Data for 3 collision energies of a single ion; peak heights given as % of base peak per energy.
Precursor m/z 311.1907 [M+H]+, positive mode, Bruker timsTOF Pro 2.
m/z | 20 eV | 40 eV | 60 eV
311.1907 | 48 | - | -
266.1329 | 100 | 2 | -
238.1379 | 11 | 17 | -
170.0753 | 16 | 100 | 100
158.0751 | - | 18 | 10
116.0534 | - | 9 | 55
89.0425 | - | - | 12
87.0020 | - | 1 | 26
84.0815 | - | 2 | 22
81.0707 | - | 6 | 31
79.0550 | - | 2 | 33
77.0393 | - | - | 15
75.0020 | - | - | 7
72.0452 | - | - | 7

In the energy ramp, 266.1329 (C13H20N3OS+) starts as the base peak and 170.0753 (C7H12N3S+) ends as it.
formula	C15H26N4OS
smiles	CN(C)C(=O)C1(CNc2nc(C(C)(C)C)ns2)CCCC1
